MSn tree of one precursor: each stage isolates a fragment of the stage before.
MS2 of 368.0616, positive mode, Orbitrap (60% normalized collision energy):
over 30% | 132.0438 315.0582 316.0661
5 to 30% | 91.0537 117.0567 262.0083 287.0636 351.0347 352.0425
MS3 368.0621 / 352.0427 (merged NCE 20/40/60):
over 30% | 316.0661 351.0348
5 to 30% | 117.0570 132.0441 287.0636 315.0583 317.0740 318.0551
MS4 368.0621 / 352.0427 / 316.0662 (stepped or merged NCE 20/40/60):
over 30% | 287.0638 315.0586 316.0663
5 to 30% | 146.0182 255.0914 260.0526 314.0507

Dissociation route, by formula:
C19H15ClN3OS+, minus H2N gives C19H13ClN2OS+, minus ClH gives C19H12N2OS+
What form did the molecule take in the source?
[M+H]+
Which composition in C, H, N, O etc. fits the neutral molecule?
C19H14ClN3OS
Any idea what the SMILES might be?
Nn1c(Cc2ccccc2)nc2scc(-c3ccc(Cl)cc3)c2c1=O
